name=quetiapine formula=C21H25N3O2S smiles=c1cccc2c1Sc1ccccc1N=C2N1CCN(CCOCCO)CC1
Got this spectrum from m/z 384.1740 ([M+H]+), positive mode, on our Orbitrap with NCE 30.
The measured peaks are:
+++, > 30 % | 253.0796 [C15H13N2S+]
++, 5–30 % | 158.1177 [C8H16NO2+] 279.0954 [C17H15N2S+] 221.1077 [C15H13N2+]
+, ≤ 5 % | 384.1740 [C21H26N3O2S+]
